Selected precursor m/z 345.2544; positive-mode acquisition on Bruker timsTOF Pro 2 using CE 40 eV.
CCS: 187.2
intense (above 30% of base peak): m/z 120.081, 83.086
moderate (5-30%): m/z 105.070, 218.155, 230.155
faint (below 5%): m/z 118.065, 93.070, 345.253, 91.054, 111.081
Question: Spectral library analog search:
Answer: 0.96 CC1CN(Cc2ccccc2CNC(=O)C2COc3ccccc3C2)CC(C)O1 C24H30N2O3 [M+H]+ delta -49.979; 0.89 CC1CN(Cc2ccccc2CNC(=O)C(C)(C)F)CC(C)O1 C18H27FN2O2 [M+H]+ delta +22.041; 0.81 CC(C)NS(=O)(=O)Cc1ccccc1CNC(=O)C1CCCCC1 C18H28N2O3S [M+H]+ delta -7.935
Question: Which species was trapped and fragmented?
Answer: [M+H]+
Question: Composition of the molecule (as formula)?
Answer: C21H32N2O2
Question: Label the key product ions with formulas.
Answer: 230.155 C15H20NO+; 218.155 C14H20NO+; 120.081 C8H10N+; 105.070 C8H9+; 83.086 C6H11+
Question: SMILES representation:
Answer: CC1CN(Cc2ccccc2CNC(=O)C2CCCCC2)CC(C)O1
